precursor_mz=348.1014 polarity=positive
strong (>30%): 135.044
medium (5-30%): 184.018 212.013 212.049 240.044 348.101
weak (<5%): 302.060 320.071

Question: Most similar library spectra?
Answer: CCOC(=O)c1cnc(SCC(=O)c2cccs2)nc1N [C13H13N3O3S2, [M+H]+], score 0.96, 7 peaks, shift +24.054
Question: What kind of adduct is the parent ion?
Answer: [M+H]+
Question: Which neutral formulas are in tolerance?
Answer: C16H17N3O4S (+0.4 ppm), C15H19ClFNO5 (+1.6 ppm), C9H14F5N7S (-3.0 ppm), C9H11F6N7O (+3.4 ppm); 46 CHNOPSFCl formulas within 5 ppm
Question: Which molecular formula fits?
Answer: C16H17N3O4S
Question: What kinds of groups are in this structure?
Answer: ester, ketone, methoxy, thioether, benzene ring, pyrimidine
Question: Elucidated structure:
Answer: CCOC(=O)c1cnc(SCC(=O)c2ccc(OC)cc2)nc1N
Question: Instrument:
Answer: Orbitrap ID-X
Question: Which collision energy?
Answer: 30% (normalized)
